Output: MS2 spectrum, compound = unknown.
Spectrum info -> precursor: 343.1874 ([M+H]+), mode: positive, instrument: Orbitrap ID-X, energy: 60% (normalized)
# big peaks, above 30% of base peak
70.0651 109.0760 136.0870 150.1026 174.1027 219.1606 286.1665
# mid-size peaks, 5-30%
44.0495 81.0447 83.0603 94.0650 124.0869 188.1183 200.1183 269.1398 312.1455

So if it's [M+H]+, the molecule itself is 343.1874 - 1.0073 = 342.1801 Da.
Within 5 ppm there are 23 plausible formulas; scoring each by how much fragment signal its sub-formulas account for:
C17H22N6O2 -0.9 ppm, 100%
C12H23ClN10 +1.6 ppm, 94%
C14H23FN6O3 -4.2 ppm, 84%
In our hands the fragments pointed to C17H22N6O2: -0.9 ppm, RDBE 10.
Annotated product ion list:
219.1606 C12H19N4+, loss of C5H4N2O2
174.1027 C10H12N3+, loss of C7H11N3O2
150.1026 C8H12N3+, loss of C9H11N3O2
136.0870 C7H10N3+, loss of C10H13N3O2
124.0869 C6H10N3+, loss of C11H13N3O2
109.0760 C6H9N2+, loss of C11H14N4O2
70.0651 C4H8N+, loss of C13H15N5O2; pyrrolinium (proline/pyrrolidine immonium)
The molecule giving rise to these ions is Cc1ncnc(N2CC3CN(c4cc(=O)n(C)c(=O)[nH]4)CC3C2)c1C (C17H22N6O2).
